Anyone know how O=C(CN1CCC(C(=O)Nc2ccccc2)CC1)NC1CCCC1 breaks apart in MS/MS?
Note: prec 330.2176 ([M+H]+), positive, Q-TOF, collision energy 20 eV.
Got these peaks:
Dominant (over 30%)	217.134 [C13H17N2O+] 237.160 [C13H21N2O2+] 330.218 [C19H28N3O2+]
Intermediate (5 to 30%)	209.166 [C12H21N2O+]
